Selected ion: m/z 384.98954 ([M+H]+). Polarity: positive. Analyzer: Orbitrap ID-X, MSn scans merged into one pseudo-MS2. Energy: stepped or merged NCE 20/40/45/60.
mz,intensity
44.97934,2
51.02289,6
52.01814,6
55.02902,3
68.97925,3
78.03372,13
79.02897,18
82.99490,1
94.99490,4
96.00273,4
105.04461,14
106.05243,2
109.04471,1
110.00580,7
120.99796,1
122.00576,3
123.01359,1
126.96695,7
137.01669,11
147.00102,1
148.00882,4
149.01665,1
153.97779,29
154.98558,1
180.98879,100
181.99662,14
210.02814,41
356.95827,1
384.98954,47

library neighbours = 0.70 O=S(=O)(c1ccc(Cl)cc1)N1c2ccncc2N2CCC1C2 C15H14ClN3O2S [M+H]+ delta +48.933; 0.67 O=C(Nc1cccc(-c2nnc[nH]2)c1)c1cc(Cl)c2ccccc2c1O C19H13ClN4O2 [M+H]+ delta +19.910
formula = C15H13ClN2O2S3
fragments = 210.02814 C9H10N2S2+; 181.99662 C7H6N2S2+; 180.98879 C7H5N2S2+; 148.00882 C7H4N2S+; 110.00580 C5H4NS+; 96.00273 C5H4S+; 94.99490 C5H3S+
groups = aniline nitrogen, sulfonamide, thioether, benzene ring, thiazole, aryl chloride
name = 2-CHLORO-N-[2-(ETHYLSULFANYL)-1,3-BENZOTHIAZOL-6-YL]BENZENE-1-SULFONAMIDE
smiles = C(C)Sc1nc2ccc(NS(=O)(=O)c3ccccc3Cl)cc2s1
